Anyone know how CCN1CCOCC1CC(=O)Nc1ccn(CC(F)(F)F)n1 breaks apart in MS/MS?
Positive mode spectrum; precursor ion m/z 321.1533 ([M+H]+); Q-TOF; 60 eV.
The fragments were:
BIG PEAKS: m/z 84.082; 114.092
MID-SIZE PEAKS: m/z 86.097
SMALL PEAKS: m/z 85.053; 86.061
